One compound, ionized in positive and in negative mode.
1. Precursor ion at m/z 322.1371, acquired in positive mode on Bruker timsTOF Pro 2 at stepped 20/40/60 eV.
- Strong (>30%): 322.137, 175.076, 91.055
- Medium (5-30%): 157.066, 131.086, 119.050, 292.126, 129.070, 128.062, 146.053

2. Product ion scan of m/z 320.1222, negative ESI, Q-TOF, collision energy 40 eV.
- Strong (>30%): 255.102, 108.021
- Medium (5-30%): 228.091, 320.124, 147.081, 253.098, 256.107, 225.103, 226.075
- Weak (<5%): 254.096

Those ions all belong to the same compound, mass 321.1298 from 322.1371 as [M+H]+; 321.1295 from 320.1222 as [M-H]-.
Question: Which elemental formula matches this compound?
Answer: C16H17F2N3O2
Question: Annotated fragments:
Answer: from the [M+H]+ precursor, 292.126 C15H16F2N3O+, 175.076 C11H11O2+, 131.086 C10H11+, 129.070 C10H9+, 119.050 C8H7O+
Question: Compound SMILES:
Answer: O=C(Nc1cnn(CC(F)F)c1)c1cccc(C2CCOC2)c1
